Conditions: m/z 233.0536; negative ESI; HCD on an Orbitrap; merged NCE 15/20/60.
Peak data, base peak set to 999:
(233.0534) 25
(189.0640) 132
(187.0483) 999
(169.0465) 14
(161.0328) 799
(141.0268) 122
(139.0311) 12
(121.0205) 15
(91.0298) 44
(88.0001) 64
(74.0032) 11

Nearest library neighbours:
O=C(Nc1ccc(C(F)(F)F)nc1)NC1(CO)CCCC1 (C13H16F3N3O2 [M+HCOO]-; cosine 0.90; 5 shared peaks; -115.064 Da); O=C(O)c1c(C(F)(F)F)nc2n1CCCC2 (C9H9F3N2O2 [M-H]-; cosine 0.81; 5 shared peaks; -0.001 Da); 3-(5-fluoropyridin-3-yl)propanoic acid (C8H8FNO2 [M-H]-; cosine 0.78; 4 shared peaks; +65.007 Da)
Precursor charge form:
[M-H]-
Formula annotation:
C9H9F3N2O2
What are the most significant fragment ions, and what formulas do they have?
189.0640 C8H8F3N2-; 187.0483 C8H6F3N2-; 161.0328 C6H4F3N2-; 141.0268 C6H3F2N2-; 91.0298 C5H3N2-
Any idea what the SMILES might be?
O=C(O)C1CCCn2cc(C(F)(F)F)nc21
